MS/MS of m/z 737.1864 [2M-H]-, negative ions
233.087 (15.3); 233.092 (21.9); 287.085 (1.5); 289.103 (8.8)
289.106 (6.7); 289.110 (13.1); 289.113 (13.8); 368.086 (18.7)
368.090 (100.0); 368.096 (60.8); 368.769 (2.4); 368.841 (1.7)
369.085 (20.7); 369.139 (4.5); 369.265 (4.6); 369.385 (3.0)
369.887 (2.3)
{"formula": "C13H18F3N3O4S", "precursor_ion": "C26H35F6N6O8S2-", "smiles": "CS(=O)(=O)Cc1noc(NC(=O)CC2CCC(C(F)(F)F)CC2)n1", "instrument": "Bruker timsTOF Pro 2", "collision_energy": "60 eV", "ccs": "253.3"}
